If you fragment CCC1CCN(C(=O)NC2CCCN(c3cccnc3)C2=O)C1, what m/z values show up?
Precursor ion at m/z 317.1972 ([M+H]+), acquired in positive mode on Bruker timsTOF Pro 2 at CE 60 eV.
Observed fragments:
MID-SIZE PEAKS (5-30%):
105.045 [C6H5N2+] 96.045 [C5H6NO+] 78.034 [C5H4N+] 107.061 [C6H7N2+] 132.069 [C8H8N2+] 175.088 [C10H11N2O+]
BIG PEAKS (above 30% of base peak):
147.092 [C9H11N2+] 218.094 [C11H12N3O2+]
Collision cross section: 182.0
